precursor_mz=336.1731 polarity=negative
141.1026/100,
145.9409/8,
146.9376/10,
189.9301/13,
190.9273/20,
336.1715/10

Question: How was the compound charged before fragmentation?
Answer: [M-H]-
Question: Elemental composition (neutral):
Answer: C17H24FN3O3
Question: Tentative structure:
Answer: CCOc1ccc(CNC(=O)N2CCCC(C(=O)NC)C2)cc1F
Question: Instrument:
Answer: Orbitrap ID-X
Question: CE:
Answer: NCE 15
